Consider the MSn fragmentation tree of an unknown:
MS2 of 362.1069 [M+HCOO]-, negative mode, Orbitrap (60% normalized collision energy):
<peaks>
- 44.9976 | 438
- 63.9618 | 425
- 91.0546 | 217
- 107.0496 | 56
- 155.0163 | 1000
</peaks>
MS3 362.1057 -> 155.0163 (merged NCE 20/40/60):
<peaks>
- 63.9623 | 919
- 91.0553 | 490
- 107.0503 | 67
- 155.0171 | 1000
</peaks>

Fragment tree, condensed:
C18H20NO5S- -(C11H13NO3)-> C7H7O2S-
What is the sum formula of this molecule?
C17H19NO3S
Give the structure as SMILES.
c1cc(C)ccc1S(=O)(=O)CCCC(=O)Nc1ccccc1
Identified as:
N-phenyl-4-tosylbutanamide
